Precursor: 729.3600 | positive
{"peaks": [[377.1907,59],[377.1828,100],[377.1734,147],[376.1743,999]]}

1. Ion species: [2M+Na]+
2. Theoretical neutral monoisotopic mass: 353.1852
3. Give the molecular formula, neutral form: C19H23N5O2
4. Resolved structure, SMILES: Cc1ccc(C(=O)NCCC(=O)N2CCN(c3ccccn3)CC2)cn1
5. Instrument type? Bruker timsTOF Pro 2
6. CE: 40 eV
